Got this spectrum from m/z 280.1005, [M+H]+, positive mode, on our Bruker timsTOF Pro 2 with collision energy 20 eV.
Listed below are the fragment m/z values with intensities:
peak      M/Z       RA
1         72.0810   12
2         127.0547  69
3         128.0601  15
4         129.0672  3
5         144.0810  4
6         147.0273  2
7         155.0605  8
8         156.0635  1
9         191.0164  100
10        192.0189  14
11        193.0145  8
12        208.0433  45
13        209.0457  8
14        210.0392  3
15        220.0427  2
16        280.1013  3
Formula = C14H17NO3S
Name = N-(1-hydroxybutan-2-yl)naphthalene-2-sulfonamide
Smiles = CCC(CO)NS(=O)(=O)c1ccc2ccccc2c1
